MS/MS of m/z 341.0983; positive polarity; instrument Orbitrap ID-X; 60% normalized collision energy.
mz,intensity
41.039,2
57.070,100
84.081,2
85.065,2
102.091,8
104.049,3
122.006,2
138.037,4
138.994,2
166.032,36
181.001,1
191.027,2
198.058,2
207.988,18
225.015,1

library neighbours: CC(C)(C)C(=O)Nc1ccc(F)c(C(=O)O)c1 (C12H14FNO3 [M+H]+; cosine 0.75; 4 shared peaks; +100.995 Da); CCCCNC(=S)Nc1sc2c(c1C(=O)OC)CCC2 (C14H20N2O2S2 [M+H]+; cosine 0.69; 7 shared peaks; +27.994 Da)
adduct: [M+H]+
candidate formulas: C7H17Cl2F3N8 (+1.4 ppm), C15H20N2O3S2 (-1.5 ppm), C11H17FN2O9 (-2.3 ppm); 46 CHNOPSFCl formulas within 5 ppm
formula: C15H20N2O3S2
fragments: 207.988 C9H6NOS2+; 166.032 C8H8NOS+; 57.070 C4H9+
smiles: COC(=O)c1c(NC(=S)NC(=O)C(C)(C)C)sc2c1CCC2
